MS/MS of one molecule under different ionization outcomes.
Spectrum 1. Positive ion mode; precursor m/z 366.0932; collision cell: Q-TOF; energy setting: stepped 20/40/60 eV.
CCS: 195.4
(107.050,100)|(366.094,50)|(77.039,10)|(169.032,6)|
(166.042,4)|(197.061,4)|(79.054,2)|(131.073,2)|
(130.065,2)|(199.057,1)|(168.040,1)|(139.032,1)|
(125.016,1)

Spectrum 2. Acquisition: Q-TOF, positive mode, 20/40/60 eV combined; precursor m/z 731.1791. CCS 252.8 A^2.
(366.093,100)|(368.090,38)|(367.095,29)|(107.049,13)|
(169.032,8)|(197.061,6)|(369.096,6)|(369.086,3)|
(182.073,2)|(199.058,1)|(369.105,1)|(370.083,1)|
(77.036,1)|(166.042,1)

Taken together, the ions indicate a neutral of 365.0859 from 366.0932 as [M+H]+; 365.0859 from 731.1791 as [2M+H]+.
{"formula": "C18H20ClNO3S", "fragments": "from the [M+H]+ precursor, 169.032 C8H9O2S+, 166.042 C9H9ClN+, 107.050 C7H7O+, 77.039 C6H5+", "smiles": "CS(=O)(=O)c1ccc(CN2CCOC(c3ccc(Cl)cc3)C2)cc1"}
